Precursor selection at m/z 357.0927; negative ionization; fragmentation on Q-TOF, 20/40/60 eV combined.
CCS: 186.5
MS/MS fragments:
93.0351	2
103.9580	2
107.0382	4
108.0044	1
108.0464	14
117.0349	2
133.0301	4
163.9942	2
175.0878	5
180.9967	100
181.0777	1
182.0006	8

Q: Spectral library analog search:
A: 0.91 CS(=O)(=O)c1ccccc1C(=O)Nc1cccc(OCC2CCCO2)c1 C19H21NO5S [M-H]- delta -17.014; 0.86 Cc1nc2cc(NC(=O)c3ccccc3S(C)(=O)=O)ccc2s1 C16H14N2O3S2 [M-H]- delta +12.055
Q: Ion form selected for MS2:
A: [M-H]-
Q: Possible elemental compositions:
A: C18H18N2O4S (+3.5 ppm), C15H19F5O2S (-7.3 ppm), C14H20FN4O2PS (-8.1 ppm); 117 CHNOPSFCl formulas within 10 ppm
Q: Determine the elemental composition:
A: C18H18N2O4S
Q: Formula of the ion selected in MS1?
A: C18H17N2O4S-
Q: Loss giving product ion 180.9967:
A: C10H12N2O
Q: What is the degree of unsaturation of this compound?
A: 11
Q: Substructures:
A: amide, sulfone, nitrile, benzene ring
Q: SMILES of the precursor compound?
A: N#CCCCOc1cccc(NC(=O)c2ccccc2S(C)(=O)=O)c1
